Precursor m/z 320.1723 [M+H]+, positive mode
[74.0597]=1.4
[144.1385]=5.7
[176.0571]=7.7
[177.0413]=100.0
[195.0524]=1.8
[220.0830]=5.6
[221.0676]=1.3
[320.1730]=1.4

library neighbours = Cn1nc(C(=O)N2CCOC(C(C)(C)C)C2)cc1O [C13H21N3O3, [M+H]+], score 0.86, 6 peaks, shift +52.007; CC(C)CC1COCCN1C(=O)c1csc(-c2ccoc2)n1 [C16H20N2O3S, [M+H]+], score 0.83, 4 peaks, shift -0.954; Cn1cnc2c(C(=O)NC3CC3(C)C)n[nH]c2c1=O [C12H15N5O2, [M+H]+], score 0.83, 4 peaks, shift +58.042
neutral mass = 319.1644
candidate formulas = C15H21N5O3 (+1.8 ppm), C11H25F3N3O2P (+4.3 ppm), C10H19F2N9O (-9.5 ppm); 20 CHNOPSFCl formulas within 10 ppm
formula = C15H21N5O3
fragments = 177.0413 C7H5N4O2+, 176.0571 C7H6N5O+, 144.1385 C8H18NO+
smiles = CC(C)C1COCCN(C(=O)c2n[nH]c3c(=O)n(C)cnc23)C1
name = 6-methyl-3-[6-(propan-2-yl)-1,4-oxazepane-4-carbonyl]-1H,6H,7H-pyrazolo[4,3-d]pyrimidin-7-one
instrument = Bruker timsTOF Pro 2
collision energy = 40 eV
ccs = 173.5
